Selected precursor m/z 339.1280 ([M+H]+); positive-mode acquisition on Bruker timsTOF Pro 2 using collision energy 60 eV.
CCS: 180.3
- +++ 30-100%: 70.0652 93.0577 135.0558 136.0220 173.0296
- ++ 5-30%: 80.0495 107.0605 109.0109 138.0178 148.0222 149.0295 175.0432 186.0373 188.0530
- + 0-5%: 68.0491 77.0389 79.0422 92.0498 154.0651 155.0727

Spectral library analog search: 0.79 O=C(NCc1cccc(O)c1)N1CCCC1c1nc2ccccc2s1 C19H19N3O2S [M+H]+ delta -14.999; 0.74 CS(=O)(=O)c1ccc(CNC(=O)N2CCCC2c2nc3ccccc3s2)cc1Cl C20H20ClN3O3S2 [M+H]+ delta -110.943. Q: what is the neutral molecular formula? C18H18N4OS. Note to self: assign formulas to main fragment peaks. 186.0373 C11H8NS+; 173.0296 C10H7NS+; 149.0295 C8H7NS+; 136.0220 C7H6NS+; 135.0558 C7H7N2O+; 107.0605 C6H7N2+; 93.0577 C6H7N+; 70.0652 C4H8N+. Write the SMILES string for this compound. c1cc(CNC(=O)N2CCCC2c2nc3ccccc3s2)ccn1. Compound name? 2-(1,3-benzothiazol-2-yl)-N-[(pyridin-4-yl)methyl]pyrrolidine-1-carboxamide.
